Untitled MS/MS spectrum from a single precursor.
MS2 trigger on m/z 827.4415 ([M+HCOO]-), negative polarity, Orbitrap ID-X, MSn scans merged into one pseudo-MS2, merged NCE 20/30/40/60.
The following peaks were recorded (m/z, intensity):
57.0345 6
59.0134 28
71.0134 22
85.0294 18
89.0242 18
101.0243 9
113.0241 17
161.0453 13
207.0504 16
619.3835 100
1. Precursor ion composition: C42H67O16-
2. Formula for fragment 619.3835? C35H55O9-
3. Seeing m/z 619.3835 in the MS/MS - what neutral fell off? C7H12O7
4. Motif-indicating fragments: 113.0241 = hexuronic-acid or hexose ring fragment, 59.0134 = acetate or sugar cross-ring ion
5. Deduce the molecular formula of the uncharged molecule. C41H66O14
6. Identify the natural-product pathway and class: Terpenoids / Triterpenoids
7. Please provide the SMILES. CC1(C)CCC2(C(=O)OC3OC(CO)C(O)C(O)C3O)CCC3(C)C(=CCC4C5(C)CC(O)C(OC6OCC(O)C(O)C6O)C(C)(CO)C5CCC43C)C2C1
8. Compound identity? 3-Ara-28-Glc-Bayogenin
